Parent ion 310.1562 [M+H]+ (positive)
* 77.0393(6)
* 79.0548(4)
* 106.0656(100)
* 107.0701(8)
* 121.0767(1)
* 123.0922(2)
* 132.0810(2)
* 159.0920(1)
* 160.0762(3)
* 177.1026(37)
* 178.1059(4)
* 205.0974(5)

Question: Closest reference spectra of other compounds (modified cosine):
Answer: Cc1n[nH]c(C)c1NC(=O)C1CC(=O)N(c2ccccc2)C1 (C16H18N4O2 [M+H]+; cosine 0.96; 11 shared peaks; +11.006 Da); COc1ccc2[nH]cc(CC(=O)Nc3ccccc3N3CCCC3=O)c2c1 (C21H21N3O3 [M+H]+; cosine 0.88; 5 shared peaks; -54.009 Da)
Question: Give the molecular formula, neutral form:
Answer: C18H19N3O2
Question: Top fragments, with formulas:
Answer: 205.0974 C11H13N2O2+, 177.1026 C10H13N2O+, 106.0656 C7H8N+, 79.0548 C6H7+, 77.0393 C6H5+
Question: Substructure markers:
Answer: 77.0393 = phenyl
Question: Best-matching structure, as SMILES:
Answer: C(NC(=O)C1CC(=O)N(c2ccccc2)C1)c1ccc(C)nc1
Question: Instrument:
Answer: Bruker timsTOF Pro 2
Question: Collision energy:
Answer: 40 eV
